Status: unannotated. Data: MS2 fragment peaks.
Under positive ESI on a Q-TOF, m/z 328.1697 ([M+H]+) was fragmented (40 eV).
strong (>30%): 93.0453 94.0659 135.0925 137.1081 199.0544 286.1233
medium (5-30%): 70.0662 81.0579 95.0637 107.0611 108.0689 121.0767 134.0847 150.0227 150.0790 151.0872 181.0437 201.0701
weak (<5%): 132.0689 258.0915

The [M+H]+ assignment implies a neutral mass of 328.1697 - 1.0073 = 327.1624 Da.
Only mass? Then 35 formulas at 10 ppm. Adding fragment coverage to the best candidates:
C15H23ClFN5 -0.5 ppm, 72%
C13H19F2N7O +1.6 ppm, 94%
C15H25N3O3S +2.3 ppm, 100%
C16H18FN7 +5.0 ppm, 68%
Given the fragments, C15H25N3O3S is the most plausible formula (+2.3 ppm; RDBE 5).
Diagnostic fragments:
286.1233 C12H20N3O3S+, loss of propene (C3H6)
199.0544 C8H11N2O2S+, loss of C7H15NO
137.1081 C8H13N2+, loss of C7H13NO3S
135.0925 C8H11N2+, loss of C7H15NO3S
94.0659 C6H8N+, loss of C9H18N2O3S
Annotated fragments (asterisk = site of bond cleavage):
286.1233 *OC1CCN(S(=O)(=O)c2c3c(nn2C)CCCC3)C1
199.0544 *S(=O)(=O)c1c2c(nn1C)CCCC2
137.1081 *c1c2c(nn1C)CCCC2
135.0925 *c1c2c(nn1C)CCCC2
Output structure CC(C)OC1CCN(S(=O)(=O)c2c3c(nn2C)CCCC3)C1, formula C15H25N3O3S.
